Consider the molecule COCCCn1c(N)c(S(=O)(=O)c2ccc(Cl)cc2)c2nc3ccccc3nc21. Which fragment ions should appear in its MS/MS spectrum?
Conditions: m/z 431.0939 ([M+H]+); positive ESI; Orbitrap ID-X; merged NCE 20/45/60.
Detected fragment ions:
Intense: [431.093]
Moderate: [45.033, 184.074, 196.074, 197.082, 198.090, 199.061, 224.105, 239.093, 241.108, 256.132, 359.036, 399.067]
Faint: [73.064, 169.063, 185.082, 195.066, 223.098, 225.113, 226.121]
